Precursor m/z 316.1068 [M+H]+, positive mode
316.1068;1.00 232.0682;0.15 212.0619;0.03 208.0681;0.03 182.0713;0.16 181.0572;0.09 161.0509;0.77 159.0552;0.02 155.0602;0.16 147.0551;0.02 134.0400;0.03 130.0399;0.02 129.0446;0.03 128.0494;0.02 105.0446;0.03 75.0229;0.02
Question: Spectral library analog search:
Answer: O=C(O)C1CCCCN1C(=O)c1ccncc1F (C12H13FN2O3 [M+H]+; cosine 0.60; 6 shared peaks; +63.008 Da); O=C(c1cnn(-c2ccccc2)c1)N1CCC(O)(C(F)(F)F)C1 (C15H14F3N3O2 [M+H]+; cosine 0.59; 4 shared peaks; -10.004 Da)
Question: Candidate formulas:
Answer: C14H13F4N3O (+0.2 ppm), C12H10FN9O (+0.9 ppm), C13H24Cl2FNS (+1.5 ppm), C10H20F2N3O2PS (+4.2 ppm), C10H15FN7O2P (-4.3 ppm); 26 CHNOPSFCl formulas within 5 ppm
Question: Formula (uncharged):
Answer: C14H13F4N3O
Question: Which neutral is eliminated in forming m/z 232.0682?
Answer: C2H6F2O
Question: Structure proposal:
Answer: FC(F)c1nc(N2CCOC(C(F)F)C2)c2ccccc2n1
Question: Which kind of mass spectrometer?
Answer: Orbitrap ID-X, MSn scans merged into one pseudo-MS2
Question: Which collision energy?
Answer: merged NCE 20/40/60
